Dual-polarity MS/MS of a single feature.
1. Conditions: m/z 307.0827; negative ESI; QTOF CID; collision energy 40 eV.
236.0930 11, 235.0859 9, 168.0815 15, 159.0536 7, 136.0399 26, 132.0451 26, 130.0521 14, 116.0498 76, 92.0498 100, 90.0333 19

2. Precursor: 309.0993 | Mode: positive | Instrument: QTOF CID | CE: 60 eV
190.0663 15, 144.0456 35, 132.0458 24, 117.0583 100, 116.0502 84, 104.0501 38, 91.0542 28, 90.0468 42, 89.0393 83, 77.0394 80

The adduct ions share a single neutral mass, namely 308.0900 from 307.0827 as [M-H]-; 308.0920 from 309.0993 as [M+H]+.
{"formula": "C16H12N4O3", "fragments": "from the [M+H]+ precursor, 132.0458 C8H6NO+, 104.0501 C7H6N+, 89.0393 C7H5+, 77.0394 C6H5+", "smiles": "O=C(O)c1cccc(NC(=O)c2cn(-c3ccccc3)nn2)c1"}
